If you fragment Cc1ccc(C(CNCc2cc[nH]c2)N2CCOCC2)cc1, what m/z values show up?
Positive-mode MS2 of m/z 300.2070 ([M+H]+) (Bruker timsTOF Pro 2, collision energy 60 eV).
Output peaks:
S > 30 %	80.0500	168.0820	119.0735
M 5–30 %	115.0550	134.0972	117.0706	91.0548	118.0671	105.0706	154.0663	184.1133	142.0787	152.0627	128.0631	165.0707	141.0707	182.0971
W ≤ 5 %	131.0732	130.0661	167.0741
